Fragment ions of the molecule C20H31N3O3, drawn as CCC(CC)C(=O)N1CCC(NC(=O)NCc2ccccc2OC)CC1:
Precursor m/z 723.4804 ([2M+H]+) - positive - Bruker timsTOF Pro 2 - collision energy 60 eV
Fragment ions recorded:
mzs <- c(71.085, 91.055, 101.107, 121.065, 199.179, 225.160)
intensities <- c(4, 5, 6, 100, 14, 9)
CCS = 275.7
